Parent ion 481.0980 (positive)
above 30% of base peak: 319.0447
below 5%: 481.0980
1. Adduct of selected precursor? [M+H]+
2. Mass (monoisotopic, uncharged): 480.0904
3. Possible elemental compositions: C19H13F5N8S (+0.7 ppm), C21H20O13 (+0.7 ppm), C34H12N2O2 (+1.8 ppm); 241 CHNOPSFCl formulas within 5 ppm
4. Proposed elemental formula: C21H20O13
5. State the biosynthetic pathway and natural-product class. Shikimates and Phenylpropanoids > Flavonoids > Flavonols
6. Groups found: phenol, alcohol, glycoside, benzene ring
7. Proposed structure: O=c1c(O)c(-c2ccc(O)c(O)c2)oc2c(OC3OC(CO)C(O)C(O)C3O)c(O)cc(O)c12
8. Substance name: Gossypin
9. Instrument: Orbitrap ID-X
10. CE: NCE 30%
